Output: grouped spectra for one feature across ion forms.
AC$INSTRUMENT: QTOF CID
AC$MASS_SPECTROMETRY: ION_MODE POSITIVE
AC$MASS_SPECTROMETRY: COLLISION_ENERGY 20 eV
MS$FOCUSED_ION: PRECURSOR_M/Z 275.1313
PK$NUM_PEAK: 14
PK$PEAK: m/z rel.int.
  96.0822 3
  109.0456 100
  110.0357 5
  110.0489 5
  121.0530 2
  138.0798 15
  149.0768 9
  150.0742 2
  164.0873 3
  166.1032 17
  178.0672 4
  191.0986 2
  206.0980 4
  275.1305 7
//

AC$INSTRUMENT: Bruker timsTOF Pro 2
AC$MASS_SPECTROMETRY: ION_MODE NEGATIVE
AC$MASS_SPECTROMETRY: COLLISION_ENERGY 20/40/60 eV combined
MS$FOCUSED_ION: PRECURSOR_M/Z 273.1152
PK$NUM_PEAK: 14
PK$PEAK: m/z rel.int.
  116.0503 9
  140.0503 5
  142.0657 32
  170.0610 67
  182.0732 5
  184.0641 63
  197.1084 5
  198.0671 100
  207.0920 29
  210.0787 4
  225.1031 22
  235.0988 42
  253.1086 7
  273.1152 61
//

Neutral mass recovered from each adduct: 274.1240 from 275.1313 as [M+H]+, 274.1225 from 273.1152 as [M-H]-.
Q: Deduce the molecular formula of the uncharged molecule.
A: C14H15FN4O
Q: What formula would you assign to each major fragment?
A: from the [M+H]+ precursor, 178.0672 C10H9FNO+, 166.1032 C10H13FN+, 149.0768 C10H10F+, 110.0357 C4H4N3O+, 109.0456 C7H6F+
Q: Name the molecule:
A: N-cyclopropyl-N-[(2-fluorophenyl)methyl]-5-methyl-2H-1,2,3-triazole-4-carboxamide
Q: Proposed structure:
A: Cc1n[nH]nc1C(=O)N(Cc1ccccc1F)C1CC1
